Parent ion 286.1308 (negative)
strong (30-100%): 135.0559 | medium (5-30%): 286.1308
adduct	[M-H]-
candidate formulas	C10H22FNO7 (+0.2 ppm), C14H17N5O2 (-0.5 ppm), C14H25NOS2 (+1.1 ppm); 11 CHNOPSFCl formulas within 5 ppm
formula	C14H17N5O2
smiles	Cc1cc(CNC(=O)Nc2ccc(C(N)=O)cc2)n(C)n1
instrument	Orbitrap ID-X
collision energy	NCE 15%
